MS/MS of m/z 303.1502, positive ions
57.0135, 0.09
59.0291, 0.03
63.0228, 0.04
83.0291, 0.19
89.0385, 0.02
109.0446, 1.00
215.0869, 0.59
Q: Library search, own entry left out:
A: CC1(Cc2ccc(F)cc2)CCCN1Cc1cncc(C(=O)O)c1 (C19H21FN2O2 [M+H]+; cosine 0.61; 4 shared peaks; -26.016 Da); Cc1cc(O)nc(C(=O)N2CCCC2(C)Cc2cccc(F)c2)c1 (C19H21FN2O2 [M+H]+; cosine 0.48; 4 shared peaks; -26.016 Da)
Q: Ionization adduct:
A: [M+H]+
Q: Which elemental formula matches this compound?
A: C17H19FN2O2
Q: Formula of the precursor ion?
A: C17H20FN2O2+
Q: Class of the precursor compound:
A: Organic acids and derivatives > Carboxylic acids and derivatives > Amino acids, peptides, and analogues
Q: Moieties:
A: amide; secondary amine; benzene ring; aryl fluoride
Q: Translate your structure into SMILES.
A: CC(NCc1ccc(OCc2cccc(F)c2)cc1)C(N)=O
Q: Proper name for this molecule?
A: Safinamide
Q: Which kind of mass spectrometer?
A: Orbitrap ID-X, MSn scans merged into one pseudo-MS2
Q: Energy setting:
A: merged NCE 15/20/40/60
